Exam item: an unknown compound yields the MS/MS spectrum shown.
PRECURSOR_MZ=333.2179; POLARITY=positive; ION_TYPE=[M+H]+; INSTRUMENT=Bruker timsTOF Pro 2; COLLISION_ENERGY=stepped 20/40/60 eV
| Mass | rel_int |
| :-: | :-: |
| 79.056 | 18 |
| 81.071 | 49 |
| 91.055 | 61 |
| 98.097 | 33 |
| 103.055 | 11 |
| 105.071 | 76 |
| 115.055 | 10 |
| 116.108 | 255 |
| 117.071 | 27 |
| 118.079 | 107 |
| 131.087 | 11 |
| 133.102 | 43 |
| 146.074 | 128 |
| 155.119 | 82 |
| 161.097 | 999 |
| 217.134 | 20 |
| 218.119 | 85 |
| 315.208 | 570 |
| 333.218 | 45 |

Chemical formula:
C19H28N2O3
List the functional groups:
amide, alcohol, benzene ring
What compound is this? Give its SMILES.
CC(C)(C)c1ccc(C(=O)NCC(=O)NC2CCCC2CO)cc1
